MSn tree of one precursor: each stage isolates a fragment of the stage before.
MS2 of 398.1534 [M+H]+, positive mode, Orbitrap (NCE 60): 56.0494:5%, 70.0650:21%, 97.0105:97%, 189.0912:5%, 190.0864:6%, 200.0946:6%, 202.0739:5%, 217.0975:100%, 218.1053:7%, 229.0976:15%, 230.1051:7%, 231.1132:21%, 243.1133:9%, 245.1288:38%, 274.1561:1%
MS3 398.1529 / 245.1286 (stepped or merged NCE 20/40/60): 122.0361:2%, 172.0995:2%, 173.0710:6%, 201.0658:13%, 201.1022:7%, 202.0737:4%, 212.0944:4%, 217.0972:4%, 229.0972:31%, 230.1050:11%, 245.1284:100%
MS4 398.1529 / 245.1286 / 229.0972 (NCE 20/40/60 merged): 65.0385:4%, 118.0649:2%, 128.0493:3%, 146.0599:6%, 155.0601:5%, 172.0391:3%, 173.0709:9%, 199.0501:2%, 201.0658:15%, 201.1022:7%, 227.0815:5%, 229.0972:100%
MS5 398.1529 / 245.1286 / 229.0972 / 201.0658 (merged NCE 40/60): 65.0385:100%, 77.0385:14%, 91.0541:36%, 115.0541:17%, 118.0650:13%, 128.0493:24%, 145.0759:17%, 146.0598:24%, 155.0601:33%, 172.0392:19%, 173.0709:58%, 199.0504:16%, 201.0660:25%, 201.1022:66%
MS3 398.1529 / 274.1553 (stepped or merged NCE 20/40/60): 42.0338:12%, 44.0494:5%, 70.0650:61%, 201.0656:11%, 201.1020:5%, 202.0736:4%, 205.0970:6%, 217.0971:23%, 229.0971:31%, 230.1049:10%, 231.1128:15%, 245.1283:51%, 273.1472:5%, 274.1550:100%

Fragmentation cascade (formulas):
C21H24N3O3S+, minus C7H7NOS gives C14H17N2O2+, minus CH4 gives C13H13N2O2+, minus C2H4 gives C11H9N2O2+
C21H24N3O3S+, minus C6H4OS gives C15H20N3O2+
1. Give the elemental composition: C21H23N3O3S
2. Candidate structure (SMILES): COc1ccc(-c2cc3n(n2)CCCN(C(=O)Cc2cccs2)C3)cc1OC
